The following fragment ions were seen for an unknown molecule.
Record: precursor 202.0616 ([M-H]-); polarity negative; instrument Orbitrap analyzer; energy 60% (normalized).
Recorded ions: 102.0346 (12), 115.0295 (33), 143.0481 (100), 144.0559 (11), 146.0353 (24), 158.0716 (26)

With [M-H]- as the ion type, we get M = 202.0616 + 1.0073 = 203.0689.
Entry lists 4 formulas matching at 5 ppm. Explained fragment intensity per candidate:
C7H13ClF3N +0.1 ppm, 0%
C5H10ClN7 +1.3 ppm, 0%
C10H9N3O2 -3.0 ppm, 100%
C5H9F4N3O +3.5 ppm, 65%
The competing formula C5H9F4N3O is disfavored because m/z 158.0716, explained by C10H9N3O2 as C9H8N3-, is not a subformula ion of it.
In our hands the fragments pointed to C10H9N3O2: -3.0 ppm, RDBE 8.
Here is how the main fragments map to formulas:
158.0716 C9H8N3-, loss of carbon dioxide (CO2)
144.0559 C8H6N3-, loss of C2H2O2
143.0481 C8H5N3-, loss of C2H3O2
Which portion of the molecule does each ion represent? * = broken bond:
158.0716 *c1ccc(-c2ncnn2C)cc1
144.0559 *c1ccc(-c2ncnn2*)cc1
143.0481 *c1ccc(-c2ncnn2*)cc1
So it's Cn1ncnc1-c1ccc(C(=O)O)cc1, which fits C10H9N3O2.
